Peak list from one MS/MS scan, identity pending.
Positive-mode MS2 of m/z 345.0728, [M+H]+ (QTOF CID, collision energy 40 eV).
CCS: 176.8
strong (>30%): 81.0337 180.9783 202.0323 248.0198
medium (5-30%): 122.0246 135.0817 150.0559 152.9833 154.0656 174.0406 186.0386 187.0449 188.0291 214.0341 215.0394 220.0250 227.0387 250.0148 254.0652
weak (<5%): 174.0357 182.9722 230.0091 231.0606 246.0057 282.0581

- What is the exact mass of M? 344.0653
- The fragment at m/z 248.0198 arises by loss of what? C5H7NO
- Top-ranked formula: C17H16N2O2S2
- How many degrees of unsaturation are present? 11
- Which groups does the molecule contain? amide; thioether; furan; thiophene
- Report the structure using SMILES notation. C1Cc2c(sc(-n3cccc3)c2C(=O)NCc2ccco2)CS1
